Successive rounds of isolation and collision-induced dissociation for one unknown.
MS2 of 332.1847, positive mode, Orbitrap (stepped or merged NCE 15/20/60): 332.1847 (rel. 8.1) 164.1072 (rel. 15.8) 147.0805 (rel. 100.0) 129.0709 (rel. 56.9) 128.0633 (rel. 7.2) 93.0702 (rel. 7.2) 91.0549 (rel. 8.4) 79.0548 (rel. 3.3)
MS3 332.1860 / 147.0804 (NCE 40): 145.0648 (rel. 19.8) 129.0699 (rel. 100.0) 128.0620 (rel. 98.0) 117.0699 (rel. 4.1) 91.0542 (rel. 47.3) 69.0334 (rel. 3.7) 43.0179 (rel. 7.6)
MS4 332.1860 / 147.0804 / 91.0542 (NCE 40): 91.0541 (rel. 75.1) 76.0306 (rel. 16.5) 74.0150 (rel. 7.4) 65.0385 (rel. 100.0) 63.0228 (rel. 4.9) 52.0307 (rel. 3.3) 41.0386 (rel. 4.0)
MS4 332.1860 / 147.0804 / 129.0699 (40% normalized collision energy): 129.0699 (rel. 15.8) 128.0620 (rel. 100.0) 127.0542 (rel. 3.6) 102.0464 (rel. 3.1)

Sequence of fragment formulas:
C19H26NO4+, minus C9H15NO3 gives C10H11O+, minus C3H4O gives C7H7+
C19H26NO4+, minus C9H15NO3 gives C10H11O+, minus H2O gives C10H9+
{"adduct": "[M+H]+", "formula": "C19H25NO4", "smiles": "CC(C)c1ccccc1C(=O)NC1CCOC2(C1)CC(C(=O)O)C2", "name": "8-[2-(propan-2-yl)benzamido]-5-oxaspiro[3.5]nonane-2-carboxylic acid"}
